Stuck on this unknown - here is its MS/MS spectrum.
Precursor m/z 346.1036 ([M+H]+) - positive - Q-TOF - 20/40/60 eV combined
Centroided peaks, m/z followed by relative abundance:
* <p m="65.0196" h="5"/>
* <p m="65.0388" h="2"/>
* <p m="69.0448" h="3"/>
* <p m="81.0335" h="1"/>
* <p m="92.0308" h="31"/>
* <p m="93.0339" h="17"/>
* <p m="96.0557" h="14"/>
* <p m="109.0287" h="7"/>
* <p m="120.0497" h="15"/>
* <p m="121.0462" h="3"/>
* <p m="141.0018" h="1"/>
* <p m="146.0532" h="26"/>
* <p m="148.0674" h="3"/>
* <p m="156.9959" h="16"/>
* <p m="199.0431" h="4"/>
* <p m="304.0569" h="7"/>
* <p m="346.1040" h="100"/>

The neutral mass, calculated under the [M+H]+ assumption, is 346.1036 - 1.0073 = 345.0963 Da.
Of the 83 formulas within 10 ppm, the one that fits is C14H17F2N3O3S (+1.3 ppm, RDBE 7).
Assigned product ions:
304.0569 C11H12F2N3O3S+, loss of propene (C3H6)
199.0431 C9H11O3S+, loss of C5H7F2N3
156.9959 C6H5O3S+, loss of C8H13F2N3
148.0674 C5H8F2N3+, loss of C9H10O3S
146.0532 C5H6F2N3+, loss of C9H12O3S
96.0557 C4H6N3+, loss of C10H12F2O3S
93.0339 C6H5O+, loss of C8H13F2N3O2S
69.0448 C3H5N2+, loss of C11H13F2NO3S
65.0196 C2H3F2+, loss of C12H15N3O3S
These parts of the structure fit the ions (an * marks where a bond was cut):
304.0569 *Oc1ccc(S(=O)(=O)Nc2cnn(CC(F)F)c2)cc1
199.0431 *S(=O)(=O)c1ccc(OC(C)C)cc1
156.9959 *Oc1ccc(S(*)(=O)=O)cc1
148.0674 *Nc1cnn(CC(F)F)c1
Record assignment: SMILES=CC(C)Oc1ccc(S(=O)(=O)Nc2cnn(CC(F)F)c2)cc1; formula=C14H17F2N3O3S
